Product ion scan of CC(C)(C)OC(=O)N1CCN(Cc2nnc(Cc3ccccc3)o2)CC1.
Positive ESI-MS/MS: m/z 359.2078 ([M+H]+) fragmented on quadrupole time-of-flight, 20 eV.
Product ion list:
99.0938 29
143.0815 100 C6H11N2O2+
146.0855 7 C9H10N2+
259.1580 82
260.1507 7
303.1492 54
303.1681 16
Ion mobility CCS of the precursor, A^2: 187.0
